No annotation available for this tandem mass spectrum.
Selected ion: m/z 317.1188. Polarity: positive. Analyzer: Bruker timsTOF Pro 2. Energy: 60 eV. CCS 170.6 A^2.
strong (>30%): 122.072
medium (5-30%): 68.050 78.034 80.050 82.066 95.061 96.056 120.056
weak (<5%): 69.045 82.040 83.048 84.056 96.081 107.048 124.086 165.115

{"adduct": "[M+H]+", "formula": "C14H16N6OS", "smiles": "CC(NC1CCc2ncnn2C1)c1nc(-c2cccs2)no1"}
